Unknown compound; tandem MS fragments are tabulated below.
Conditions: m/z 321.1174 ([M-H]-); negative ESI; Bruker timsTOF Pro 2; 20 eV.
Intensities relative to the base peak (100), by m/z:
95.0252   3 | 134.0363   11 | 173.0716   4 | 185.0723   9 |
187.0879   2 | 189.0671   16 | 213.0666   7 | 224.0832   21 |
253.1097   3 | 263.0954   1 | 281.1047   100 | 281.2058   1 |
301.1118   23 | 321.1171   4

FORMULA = C15H16F2N4O2
SMILES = CNC(=O)c1ccc(C)c(NC(=O)c2ccnn2CC(F)F)c1
